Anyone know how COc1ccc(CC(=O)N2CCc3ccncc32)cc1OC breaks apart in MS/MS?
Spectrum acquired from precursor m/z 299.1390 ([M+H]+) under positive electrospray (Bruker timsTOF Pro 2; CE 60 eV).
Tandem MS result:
abundant: m/z 93.058 [C6H7N+], 121.077 [C7H9N2+]
less abundant: m/z 77.039 [C6H5+], 92.050 [C6H6N+], 94.065 [C6H8N+], 104.050 [C7H6N+], 107.049 [C7H7O+], 119.061 [C7H7N2+], 135.045 [C8H7O2+], 151.076 [C9H11O2+]
low abundance: m/z 78.034 [C5H4N+], 80.050 [C5H6N+], 90.047 [C7H6+], 91.054 [C7H7+], 106.041 [C7H6O+], 137.060 [C8H9O2+], 283.108 [C16H15N2O3+]
Ion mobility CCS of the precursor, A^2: 176.0
